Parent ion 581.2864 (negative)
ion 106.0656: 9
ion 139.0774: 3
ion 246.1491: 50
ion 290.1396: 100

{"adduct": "[2M-H]-", "formula": "C16H21NO4", "smiles": "C(=O)(Nc1ccc(C(=O)O)c(C)c1)C1C(C)OC(C)C1C", "instrument": "Bruker timsTOF Pro 2", "collision_energy": "20/40/60 eV combined", "ccs": "262.3"}
